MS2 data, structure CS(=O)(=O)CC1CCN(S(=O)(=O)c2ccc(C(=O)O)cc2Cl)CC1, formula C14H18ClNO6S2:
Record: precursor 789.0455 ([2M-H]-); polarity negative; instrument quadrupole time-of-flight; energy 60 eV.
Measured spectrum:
S [> 30 %]: 78.985 174.962 270.036
M [5–30 %]: 63.963
